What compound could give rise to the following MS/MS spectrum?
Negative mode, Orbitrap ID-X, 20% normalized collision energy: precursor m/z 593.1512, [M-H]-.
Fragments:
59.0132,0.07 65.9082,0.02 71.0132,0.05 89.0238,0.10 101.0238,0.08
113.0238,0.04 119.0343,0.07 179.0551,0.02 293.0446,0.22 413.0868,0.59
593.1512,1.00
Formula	C27H30O15
Groups	phenol, alcohol, glycoside, benzene ring
Smiles	O=c1cc(-c2ccc(O)cc2)oc2cc(O)c(C3OC(CO)C(O)C(O)C3OC3OC(CO)C(O)C(O)C3O)c(O)c12
Name	Meloside A
Reported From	Cucumis sativus, Cucumis melo
